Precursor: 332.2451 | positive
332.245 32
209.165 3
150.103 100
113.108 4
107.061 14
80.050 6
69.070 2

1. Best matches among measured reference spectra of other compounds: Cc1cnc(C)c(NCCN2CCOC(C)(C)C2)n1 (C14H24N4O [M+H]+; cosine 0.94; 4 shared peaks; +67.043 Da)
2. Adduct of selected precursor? [M+H]+
3. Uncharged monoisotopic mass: 331.2372
4. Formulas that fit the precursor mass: C15H30FN5O2 (-1.6 ppm), C18H29N5O (+1.9 ppm), C18H37NS2 (+3.3 ppm), C17H33NO5 (+5.9 ppm), C18H34FNOS (+10.0 ppm); 9 CHNOPSFCl formulas within 10 ppm
5. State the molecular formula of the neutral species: C18H29N5O
6. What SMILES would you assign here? Cc1cnc(C)c(NCCN2CCN(C(=O)C3CCCC3)CC2)n1
7. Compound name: N-[2-(4-cyclopentanecarbonylpiperazin-1-yl)ethyl]-3,6-dimethylpyrazin-2-amine
8. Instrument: Bruker timsTOF Pro 2
9. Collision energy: stepped 20/40/60 eV
10. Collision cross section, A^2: 186.8
